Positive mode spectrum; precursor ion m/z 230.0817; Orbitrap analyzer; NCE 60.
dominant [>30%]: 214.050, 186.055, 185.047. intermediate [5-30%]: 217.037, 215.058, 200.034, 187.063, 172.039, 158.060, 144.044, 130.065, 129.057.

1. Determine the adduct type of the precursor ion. [M+H]+
2. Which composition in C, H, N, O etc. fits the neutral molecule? C13H11NO3
3. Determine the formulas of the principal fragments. 214.050 C12H8NO3+; 200.034 C11H6NO3+; 186.055 C11H8NO2+; 185.047 C11H7NO2+; 158.060 C10H8NO+
4. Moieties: methoxy; benzene ring; pyridine; furan
5. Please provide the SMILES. c12ccoc1nc1ccc(OC)cc1c2OC
6. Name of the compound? Pteleine
7. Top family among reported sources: Rutaceae
